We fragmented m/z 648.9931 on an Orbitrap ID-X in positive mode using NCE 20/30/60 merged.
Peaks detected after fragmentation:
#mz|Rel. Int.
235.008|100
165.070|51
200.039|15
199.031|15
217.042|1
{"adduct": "[M]+", "formula": "C31H23Cl6N2O+", "smiles": "Clc1ccc(C(c2ccc(Cl)cc2)n2cc[n+](CC(OCc3ccc(Cl)cc3Cl)c3ccc(Cl)cc3Cl)c2)cc1", "name": "Calmidazolium"}
